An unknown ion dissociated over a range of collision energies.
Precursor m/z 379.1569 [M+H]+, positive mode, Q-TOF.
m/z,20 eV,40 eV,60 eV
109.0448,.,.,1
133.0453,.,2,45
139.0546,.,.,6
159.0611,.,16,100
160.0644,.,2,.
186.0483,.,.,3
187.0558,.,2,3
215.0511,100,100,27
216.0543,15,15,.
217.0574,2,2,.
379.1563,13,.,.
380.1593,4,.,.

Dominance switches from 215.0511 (C13H8FO2+) to 159.0611 (C11H8F+) across the collision energy range.
{"fragments": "215.0511 C13H8FO2+; 159.0611 C11H8F+", "formula": "C21H19FN4O2", "smiles": "O=C(c1ccc(Oc2ccc(F)cc2)cc1)N1CCN(c2ncccn2)CC1"}
